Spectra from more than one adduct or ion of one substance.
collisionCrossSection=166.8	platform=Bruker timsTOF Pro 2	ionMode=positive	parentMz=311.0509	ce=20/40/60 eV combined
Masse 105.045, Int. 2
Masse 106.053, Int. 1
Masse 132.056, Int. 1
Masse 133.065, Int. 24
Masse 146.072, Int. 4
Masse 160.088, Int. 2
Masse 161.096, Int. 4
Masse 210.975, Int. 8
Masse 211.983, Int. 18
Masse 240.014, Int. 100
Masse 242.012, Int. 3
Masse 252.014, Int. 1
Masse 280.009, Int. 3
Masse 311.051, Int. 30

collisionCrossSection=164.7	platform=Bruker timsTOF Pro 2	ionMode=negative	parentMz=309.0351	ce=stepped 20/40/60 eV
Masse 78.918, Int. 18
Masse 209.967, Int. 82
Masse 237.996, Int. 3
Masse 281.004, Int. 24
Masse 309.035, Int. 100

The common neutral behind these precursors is 310.0436 from 311.0509 as [M+H]+, 310.0424 from 309.0351 as [M-H]-.
Formula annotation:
C12H15BrN4O
Major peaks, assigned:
from the [M-H]- precursor, 281.004 C10H10BrN4O-; 209.967 C7H5BrN3-; 78.918 Br-
Candidate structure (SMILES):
CCn1c(NC(=O)CNC)nc2ccc(Br)cc21
